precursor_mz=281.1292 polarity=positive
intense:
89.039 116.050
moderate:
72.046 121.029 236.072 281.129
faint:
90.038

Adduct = [M+H]+
Candidate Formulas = C9H18ClFN6O (+1.6 ppm), C17H16N2O2 (+2.7 ppm), C9H17F5N2O2 (+3.2 ppm); 23 CHNOPSFCl formulas within 10 ppm
Formula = C17H16N2O2
Precursor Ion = C17H17N2O2+
Fragments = 236.072 C15H10NO2+, 116.050 C8H6N+, 89.039 C7H5+
Neutral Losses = C2H7N (dimethylamine or ethylamine) to 236.072
Groups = amide; nitrile; benzene ring
Name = 2-[(3-cyanophenyl)methoxy]-N,N-dimethylbenzamide
Smiles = CN(C)C(=O)c1ccccc1OCc1cccc(C#N)c1
Instrument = Bruker timsTOF Pro 2
Collision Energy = stepped 20/40/60 eV
